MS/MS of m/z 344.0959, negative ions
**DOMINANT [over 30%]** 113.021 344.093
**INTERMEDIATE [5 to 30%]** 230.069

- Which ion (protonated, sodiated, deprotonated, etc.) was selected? [M-H]-
- Which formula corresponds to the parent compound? C16H13F2N5O2
- Precursor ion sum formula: C16H12F2N5O2-
- What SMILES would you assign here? COc1ccc(NC(=O)c2c(F)cccc2F)cc1-n1nnnc1C
- Compound: 2,6-difluoro-N-[4-methoxy-3-(5-methyl-1H-1,2,3,4-tetrazol-1-yl)phenyl]benzamide
- Which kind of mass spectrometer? Bruker timsTOF Pro 2
- Energy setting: 20 eV
- CCS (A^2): 255.3
